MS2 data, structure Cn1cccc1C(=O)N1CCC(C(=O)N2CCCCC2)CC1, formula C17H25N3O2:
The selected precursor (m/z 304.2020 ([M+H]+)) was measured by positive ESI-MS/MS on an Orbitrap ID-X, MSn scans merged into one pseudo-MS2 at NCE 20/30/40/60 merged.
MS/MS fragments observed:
BIG PEAKS: 108.044 [C6H6NO+]; 223.144 [C12H19N2O2+]; 304.202 [C17H26N3O2+]
MID-SIZE PEAKS: 53.038 [C4H5+]; 69.070 [C5H9+]; 80.049 [C5H6N+]; 112.076 [C6H10NO+]; 219.113 [C12H15N2O2+]
